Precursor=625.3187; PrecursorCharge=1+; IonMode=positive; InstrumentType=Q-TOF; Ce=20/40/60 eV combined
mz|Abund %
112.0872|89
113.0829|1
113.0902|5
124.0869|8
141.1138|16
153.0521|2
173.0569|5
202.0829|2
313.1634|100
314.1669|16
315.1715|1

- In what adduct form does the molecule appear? [2M+H]+
- Formula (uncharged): C15H19F3N4
- Peak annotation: 313.1634 C15H20F3N4+, 141.1138 C6H13N4+, 112.0872 C5H10N3+
- Putative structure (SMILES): CCc1nnc(CNC(C)c2ccccc2C(F)(F)F)n1C
